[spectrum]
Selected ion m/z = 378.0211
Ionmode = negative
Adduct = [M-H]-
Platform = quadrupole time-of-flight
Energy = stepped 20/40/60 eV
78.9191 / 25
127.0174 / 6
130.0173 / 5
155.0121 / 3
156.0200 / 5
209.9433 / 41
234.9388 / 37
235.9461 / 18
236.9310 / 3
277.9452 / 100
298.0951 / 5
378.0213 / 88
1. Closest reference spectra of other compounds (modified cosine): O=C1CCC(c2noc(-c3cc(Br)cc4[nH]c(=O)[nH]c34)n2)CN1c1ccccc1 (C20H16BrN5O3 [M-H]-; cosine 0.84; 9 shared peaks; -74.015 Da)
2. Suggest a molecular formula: C14H14BrN5O3
3. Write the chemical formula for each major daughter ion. 298.0951 C14H12N5O3-, 78.9191 Br-
4. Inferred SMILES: CC(=O)NC(C)(C)c1noc(-c2cc(Br)cc3[nH]c(=O)[nH]c23)n1
